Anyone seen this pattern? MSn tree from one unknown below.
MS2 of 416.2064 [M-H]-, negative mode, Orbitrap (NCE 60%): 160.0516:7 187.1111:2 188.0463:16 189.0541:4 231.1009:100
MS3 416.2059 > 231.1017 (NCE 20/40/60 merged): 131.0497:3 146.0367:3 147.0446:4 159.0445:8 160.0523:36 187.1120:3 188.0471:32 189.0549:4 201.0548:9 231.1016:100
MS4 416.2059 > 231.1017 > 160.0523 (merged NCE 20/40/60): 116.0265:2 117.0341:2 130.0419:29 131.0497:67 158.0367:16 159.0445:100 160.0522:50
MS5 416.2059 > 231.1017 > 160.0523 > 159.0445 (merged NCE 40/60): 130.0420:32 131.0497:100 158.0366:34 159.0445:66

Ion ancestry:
C23H30NO6- -(C9H15NO3)-> C14H15O3- -(C4H7O)-> C10H8O2- -(H)-> C10H7O2-
Assigned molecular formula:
C23H31NO6
What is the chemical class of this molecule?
Organic acids and derivatives / Carboxylic acids and derivatives
Any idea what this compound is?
EiM07-16987
Top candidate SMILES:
CCCCc1cc(=O)oc2c(C)c(OC(C)C(=O)NC(CC(C)C)C(=O)O)ccc12
